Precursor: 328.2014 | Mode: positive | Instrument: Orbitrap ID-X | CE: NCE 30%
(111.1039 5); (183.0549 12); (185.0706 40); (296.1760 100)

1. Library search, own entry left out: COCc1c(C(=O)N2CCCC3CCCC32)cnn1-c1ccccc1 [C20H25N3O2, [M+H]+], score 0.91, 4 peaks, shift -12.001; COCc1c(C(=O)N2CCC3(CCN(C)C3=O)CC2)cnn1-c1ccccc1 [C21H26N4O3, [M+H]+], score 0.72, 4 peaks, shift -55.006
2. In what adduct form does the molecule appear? [M+H]+
3. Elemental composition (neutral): C19H25N3O2
4. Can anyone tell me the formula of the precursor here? C19H26N3O2+
5. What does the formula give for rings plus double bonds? 9
6. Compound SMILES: C1C(C)CC(C)CN1C(=O)c1cnn(-c2ccccc2)c1COC
